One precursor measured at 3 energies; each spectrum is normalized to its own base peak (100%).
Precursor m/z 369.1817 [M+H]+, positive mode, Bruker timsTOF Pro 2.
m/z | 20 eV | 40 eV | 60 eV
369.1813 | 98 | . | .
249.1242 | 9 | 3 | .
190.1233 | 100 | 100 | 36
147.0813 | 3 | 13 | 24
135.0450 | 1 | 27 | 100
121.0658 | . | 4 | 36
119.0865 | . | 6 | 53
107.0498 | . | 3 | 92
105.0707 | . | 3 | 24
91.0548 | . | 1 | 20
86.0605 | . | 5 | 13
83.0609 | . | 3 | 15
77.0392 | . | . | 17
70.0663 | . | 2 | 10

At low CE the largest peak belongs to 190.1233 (C12H16NO+); by high CE, 135.0450 (C8H7O2+) is largest.
Q: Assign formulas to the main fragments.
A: 190.1233 C12H16NO+; 147.0813 C10H11O+; 135.0450 C8H7O2+; 121.0658 C8H9O+; 119.0865 C9H11+; 107.0498 C7H7O+; 105.0707 C8H9+; 91.0548 C7H7+
Q: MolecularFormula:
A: C21H24N2O4
Q: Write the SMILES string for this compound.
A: Cc1ccc2c(c1)CN(C(C)C(=O)NCc1ccc(C(=O)O)cc1)CCO2
Q: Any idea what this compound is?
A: 4-{[2-(7-methyl-2,3,4,5-tetrahydro-1,4-benzoxazepin-4-yl)propanamido]methyl}benzoic acid
